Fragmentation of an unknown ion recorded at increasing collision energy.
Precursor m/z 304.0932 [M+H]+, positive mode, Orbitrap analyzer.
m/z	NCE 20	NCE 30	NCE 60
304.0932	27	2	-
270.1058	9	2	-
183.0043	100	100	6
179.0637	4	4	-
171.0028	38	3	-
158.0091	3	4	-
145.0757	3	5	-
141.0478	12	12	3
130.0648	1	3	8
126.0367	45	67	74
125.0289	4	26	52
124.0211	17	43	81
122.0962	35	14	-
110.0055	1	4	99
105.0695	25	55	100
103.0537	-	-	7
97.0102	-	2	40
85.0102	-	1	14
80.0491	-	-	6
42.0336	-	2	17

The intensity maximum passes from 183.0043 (C7H7N2S2+) at low energy to 105.0695 (C8H9+) at high energy.
{"fragments": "183.0043 C7H7N2S2+; 141.0478 C6H9N2S+; 126.0367 C6H8NS+; 125.0289 C6H7NS+; 124.0211 C6H6NS+; 122.0962 C8H12N+; 110.0055 C5H4NS+; 105.0695 C8H9+", "formula": "C15H17N3S2", "smiles": "CC(=NNC(=S)NCCc1ccccc1)c1cccs1"}
